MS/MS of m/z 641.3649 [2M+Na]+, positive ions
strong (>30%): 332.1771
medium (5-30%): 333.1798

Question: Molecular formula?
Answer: C16H27N3OS
Question: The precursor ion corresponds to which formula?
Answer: C32H54N6NaO2S2+
Question: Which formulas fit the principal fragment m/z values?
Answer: 332.1771 C16H27N3NaOS+
Question: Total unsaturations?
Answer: 5
Question: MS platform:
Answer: Bruker timsTOF Pro 2
Question: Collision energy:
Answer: 20 eV
Question: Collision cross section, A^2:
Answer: 263.4
